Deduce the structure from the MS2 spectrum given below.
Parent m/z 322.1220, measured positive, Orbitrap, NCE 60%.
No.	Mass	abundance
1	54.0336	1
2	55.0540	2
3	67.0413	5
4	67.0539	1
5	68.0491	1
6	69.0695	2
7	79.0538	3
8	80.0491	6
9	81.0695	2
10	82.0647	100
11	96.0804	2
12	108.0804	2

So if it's [M+H]+, the molecule itself is 322.1220 - 1.0073 = 321.1147 Da.
26 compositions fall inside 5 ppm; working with C15H19N3O3S (0.0 ppm; RDBE 8).
Fragment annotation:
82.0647 C5H8N+, loss of C10H12N2O3S
67.0413 C4H5N+, loss of C11H15N2O3S
Annotated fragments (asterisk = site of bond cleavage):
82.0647 *CC1CCNC1
Record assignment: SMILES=CS(=O)(=O)c1ccc(-c2noc(CCC3CCNC3)n2)cc1; formula=C15H19N3O3S
